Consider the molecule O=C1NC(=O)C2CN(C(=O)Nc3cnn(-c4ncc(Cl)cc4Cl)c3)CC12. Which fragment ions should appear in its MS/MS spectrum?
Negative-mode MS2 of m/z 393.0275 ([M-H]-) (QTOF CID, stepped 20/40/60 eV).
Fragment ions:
# intense (> 30 %)
110.0251 [C5H4NO2-] / 139.0520 [C6H7N2O2-] / 393.0282 [C15H11Cl2N6O3-]
# moderate (5–30 %)
97.0171 / 225.9584 / 281.9959
# faint (≤ 5 %)
96.0097 [C4H2NO2-] / 122.0249 [C6H4NO2-]
CCS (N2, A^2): 196.3
